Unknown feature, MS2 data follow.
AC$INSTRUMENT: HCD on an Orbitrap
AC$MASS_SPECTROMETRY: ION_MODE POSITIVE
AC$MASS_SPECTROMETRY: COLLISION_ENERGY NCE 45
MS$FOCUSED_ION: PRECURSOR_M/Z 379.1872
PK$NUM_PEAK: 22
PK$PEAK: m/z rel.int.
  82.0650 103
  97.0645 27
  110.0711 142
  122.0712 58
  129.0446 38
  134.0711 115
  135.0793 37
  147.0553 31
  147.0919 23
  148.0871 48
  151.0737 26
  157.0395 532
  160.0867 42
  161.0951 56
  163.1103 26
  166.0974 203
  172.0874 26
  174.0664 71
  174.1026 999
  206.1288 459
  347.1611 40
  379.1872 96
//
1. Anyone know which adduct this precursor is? [M+H]+
2. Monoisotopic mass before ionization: 378.1804
3. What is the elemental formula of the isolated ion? C20H23N6O2+
4. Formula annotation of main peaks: 206.1288 C11H16N3O+; 174.1026 C10H12N3+; 166.0974 C8H12N3O+; 157.0395 C9H5N2O+; 110.0711 C5H8N3+
5. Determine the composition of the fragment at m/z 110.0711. C5H8N3+
6. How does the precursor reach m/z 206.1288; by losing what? C9H7N3O
7. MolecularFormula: C20H22N6O2
8. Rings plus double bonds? 13
9. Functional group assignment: amide; methoxy; aniline nitrogen; pyridine; pyrrolidine; pyrimidine
10. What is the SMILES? COC1CC(CNC(=O)c2cnc3cnccc3c2)N(c2cc(C)ncn2)C1
